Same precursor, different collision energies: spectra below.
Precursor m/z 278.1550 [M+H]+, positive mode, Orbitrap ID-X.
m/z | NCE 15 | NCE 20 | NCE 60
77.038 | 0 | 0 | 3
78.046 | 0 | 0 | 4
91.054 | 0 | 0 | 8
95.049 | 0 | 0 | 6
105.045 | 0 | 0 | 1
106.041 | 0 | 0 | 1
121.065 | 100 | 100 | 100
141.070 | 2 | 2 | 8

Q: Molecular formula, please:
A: C19H19NO
Q: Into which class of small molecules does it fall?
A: Naphthalenes
Q: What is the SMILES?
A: c1(CNCc2ccc(OC)cc2)cccc2ccccc12
